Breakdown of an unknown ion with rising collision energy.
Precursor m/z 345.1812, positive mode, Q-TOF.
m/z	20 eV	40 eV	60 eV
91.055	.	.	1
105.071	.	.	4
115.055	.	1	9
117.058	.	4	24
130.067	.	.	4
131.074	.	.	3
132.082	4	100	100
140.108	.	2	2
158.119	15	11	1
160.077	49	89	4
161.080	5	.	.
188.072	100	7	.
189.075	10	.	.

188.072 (C11H10NO2+) is most intense at low collision energy but is overtaken by 132.082 (C9H10N+) at high collision energy.
Precursor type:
[M+H]+
Main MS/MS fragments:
188.072 C11H10NO2+, 160.077 C10H10NO+, 158.119 C8H16NO2+, 132.082 C9H10N+, 117.058 C8H7N+
Formula:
C19H24N2O4
Top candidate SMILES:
O=C(O)CCC1CCN(C(=O)CN2C(=O)CCc3ccccc32)CC1
Compound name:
3-{1-[2-(2-oxo-1,2,3,4-tetrahydroquinolin-1-yl)acetyl]piperidin-4-yl}propanoic acid
